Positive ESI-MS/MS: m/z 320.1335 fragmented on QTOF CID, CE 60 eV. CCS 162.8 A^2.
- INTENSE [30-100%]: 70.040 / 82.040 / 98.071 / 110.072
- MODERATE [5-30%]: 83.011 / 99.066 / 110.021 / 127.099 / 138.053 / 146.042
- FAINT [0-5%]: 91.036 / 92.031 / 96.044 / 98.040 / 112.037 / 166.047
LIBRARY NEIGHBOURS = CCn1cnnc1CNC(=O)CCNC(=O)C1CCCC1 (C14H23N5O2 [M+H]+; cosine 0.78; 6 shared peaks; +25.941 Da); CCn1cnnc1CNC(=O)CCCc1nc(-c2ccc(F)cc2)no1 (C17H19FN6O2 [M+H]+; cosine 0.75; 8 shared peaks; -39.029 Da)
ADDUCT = [M+H]+
FORMULA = C12H16F3N5O2
FRAGMENTS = 110.072 C5H8N3+; 110.021 C3H3F3N+; 98.071 C4H8N3+; 82.040 C3H4N3+; 70.040 C2H4N3+
SMILES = CCn1cnnc1CNC(=O)C1CC(=O)N(CC(F)(F)F)C1
